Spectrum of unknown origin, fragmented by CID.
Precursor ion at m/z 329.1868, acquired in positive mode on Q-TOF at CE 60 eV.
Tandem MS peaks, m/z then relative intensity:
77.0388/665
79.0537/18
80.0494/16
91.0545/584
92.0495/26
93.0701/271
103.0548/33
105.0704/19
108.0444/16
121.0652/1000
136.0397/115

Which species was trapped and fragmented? [M+H]+
Label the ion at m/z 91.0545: C7H7+
Diagnostic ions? 91.0545 = benzyl/tropylium, 77.0388 = phenyl
What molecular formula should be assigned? C19H24N2O3
Annotation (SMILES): CCC(C)Oc1cc(C)ccc1CNC(=O)c1c[nH]c(C)cc1=O
Compound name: N-{[2-(butan-2-yloxy)-4-methylphenyl]methyl}-6-methyl-4-oxo-1,4-dihydropyridine-3-carboxamide
